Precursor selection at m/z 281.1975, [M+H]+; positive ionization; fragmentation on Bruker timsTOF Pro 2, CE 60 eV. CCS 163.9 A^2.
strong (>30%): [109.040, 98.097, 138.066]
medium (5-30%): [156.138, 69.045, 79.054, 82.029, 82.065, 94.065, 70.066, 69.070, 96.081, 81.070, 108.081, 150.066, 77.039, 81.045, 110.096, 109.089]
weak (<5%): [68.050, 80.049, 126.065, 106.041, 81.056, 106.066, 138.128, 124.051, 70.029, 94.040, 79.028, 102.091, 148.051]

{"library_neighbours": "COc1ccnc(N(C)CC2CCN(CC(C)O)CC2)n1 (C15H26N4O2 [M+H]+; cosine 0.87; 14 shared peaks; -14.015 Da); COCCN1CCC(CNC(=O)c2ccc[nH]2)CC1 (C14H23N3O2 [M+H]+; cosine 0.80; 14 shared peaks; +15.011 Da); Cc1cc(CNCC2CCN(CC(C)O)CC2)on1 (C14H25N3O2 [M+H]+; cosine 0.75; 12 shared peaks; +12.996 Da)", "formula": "C14H24N4O2", "precursor_ion": "C14H25N4O2+", "rdbe": "5", "groups": "alcohol; methoxy; tertiary amine; piperidine; pyrimidine", "smiles": "COc1ccnc(NCC2CCN(CC(C)O)CC2)n1"}
